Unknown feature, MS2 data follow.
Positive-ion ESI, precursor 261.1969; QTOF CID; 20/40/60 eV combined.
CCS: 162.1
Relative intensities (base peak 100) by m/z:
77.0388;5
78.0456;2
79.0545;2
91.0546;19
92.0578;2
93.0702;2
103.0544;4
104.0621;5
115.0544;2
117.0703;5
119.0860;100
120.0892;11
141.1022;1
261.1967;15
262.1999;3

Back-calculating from [M+H]+, 261.1969 - 1.0073 yields a neutral mass of 260.1896 Da.
Within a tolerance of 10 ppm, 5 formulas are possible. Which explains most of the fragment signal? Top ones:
C13H25FN2O2 -1.5 ppm, 8%
C16H24N2O +2.9 ppm, 89%
C14H29O2P -3.4 ppm, 0%
C9H21FN8 +8.8 ppm, 5%
Fragment-based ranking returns C16H24N2O; error = +2.9 ppm, RDBE = 6.
What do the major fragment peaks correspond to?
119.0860 C9H11+, loss of C7H14N2O
117.0703 C9H9+, loss of C7H16N2O
104.0621 C8H8+, loss of C8H17N2O
91.0546 C7H7+, loss of C9H18N2O; benzyl/tropylium
77.0388 C6H5+, loss of C10H20N2O; phenyl
Substructure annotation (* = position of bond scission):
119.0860 *Cc1c(C)cccc1C
117.0703 *Cc1c(C)cccc1C
104.0621 *c1c(C)cccc1C
Output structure Cc1cccc(C)c1CNC1CCCCC1C(N)=O, formula C16H24N2O.
